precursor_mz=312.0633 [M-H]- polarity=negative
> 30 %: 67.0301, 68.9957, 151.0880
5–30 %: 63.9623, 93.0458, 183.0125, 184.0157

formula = C10H14F3N3O3S
fragments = 151.0880 C8H11N2O-; 93.0458 C5H5N2-; 68.9957 CF3-; 67.0301 C3H3N2-; 63.9623 O2S-
groups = sulfonamide, pyrazole, trifluoromethyl
smiles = O=S(=O)(NCC(F)(F)F)c1cnn(C2CCOCC2)c1
instrument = Orbitrap ID-X
collision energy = NCE 60
